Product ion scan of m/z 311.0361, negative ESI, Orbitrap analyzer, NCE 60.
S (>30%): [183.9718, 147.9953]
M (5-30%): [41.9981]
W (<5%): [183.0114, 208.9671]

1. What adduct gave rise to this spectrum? [M-H]-
2. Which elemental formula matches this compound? C14H14Cl2N2O2
3. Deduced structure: CC1(NC(=O)c2cc3c(Cl)c(Cl)ccc3[nH]2)CCOC1
